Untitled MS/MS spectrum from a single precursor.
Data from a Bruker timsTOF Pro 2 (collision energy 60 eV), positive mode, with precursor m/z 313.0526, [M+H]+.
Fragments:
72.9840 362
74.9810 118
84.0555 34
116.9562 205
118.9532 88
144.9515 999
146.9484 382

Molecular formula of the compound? C12H13ClN4O2S
Assigned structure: Cn1cnnc1C1CN(C(=O)c2ccc(Cl)s2)CCO1
